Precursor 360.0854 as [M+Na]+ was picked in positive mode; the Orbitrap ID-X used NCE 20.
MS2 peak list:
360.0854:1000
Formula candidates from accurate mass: C12H21ClN3O4P (+1.1 ppm), C12H13ClFN9 (-1.4 ppm), C14H16ClF4N3 (-2.1 ppm), C11H17ClFN5O4 (+2.6 ppm), C17H12FN5O2 (-3.9 ppm); 38 CHNOPSFCl formulas within 5 ppm. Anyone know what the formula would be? C17H12FN5O2.
